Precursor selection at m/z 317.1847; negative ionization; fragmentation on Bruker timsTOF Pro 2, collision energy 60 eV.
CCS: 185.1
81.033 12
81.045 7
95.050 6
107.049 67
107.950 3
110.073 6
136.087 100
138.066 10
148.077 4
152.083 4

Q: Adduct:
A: [M-H]-
Q: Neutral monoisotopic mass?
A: 318.1917
Q: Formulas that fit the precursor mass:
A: C14H22N8O (+1.0 ppm), C11H23FN8O2 (-2.6 ppm), C8H24F2N8O3 (-6.2 ppm), C14H27FN4OS (+9.5 ppm); 17 CHNOPSFCl formulas within 10 ppm
Q: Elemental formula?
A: C14H22N8O
Q: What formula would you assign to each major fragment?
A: 152.083 C7H10N3O-, 138.066 C6H8N3O-, 136.087 C7H10N3-, 110.073 C5H8N3-, 81.045 C4H5N2-, 81.033 C5H5O-
Q: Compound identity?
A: 4-[(1-cyclopropyl-1H-1,2,3,4-tetrazol-5-yl)methyl]-2-(3-propyl-1H-1,2,4-triazol-5-yl)morpholine
Q: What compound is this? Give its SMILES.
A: CCCc1n[nH]c(C2CN(Cc3nnnn3C3CC3)CCO2)n1
